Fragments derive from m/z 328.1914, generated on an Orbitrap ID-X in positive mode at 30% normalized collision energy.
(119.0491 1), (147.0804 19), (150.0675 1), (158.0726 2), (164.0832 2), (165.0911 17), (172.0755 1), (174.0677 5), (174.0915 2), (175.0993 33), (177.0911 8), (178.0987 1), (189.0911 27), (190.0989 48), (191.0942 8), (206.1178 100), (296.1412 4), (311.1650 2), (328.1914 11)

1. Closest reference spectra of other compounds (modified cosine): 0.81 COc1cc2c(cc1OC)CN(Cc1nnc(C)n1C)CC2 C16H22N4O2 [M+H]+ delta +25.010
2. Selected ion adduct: [M+H]+
3. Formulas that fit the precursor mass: C11H27FN5O3P (+1.7 ppm), C20H25NO3 (+2.1 ppm), C10H23F2N7O3 (+3.3 ppm), C12H29N3O5S (+4.1 ppm), C14H27F2NO5 (-4.9 ppm); 14 CHNOPSFCl formulas within 5 ppm
4. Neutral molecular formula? C20H25NO3
5. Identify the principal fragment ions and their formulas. 206.1178 C12H16NO2+; 191.0942 C11H13NO2+; 190.0989 C12H14O2+; 189.0911 C12H13O2+; 177.0911 C11H13O2+; 175.0993 C11H13NO+; 165.0911 C10H13O2+; 147.0804 C10H11O+
6. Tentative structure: CCc1ccc(OCC2NCCc3cc(OC)c(OC)cc32)cc1
